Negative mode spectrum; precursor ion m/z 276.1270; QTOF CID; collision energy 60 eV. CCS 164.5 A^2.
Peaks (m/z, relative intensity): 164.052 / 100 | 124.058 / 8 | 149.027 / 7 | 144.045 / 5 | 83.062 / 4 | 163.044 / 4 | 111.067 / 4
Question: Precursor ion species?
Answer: [M-H]-
Question: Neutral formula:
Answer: C13H16FN5O
Question: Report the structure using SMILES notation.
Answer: CCCc1nnnn1CC(=O)Nc1ccc(C)c(F)c1
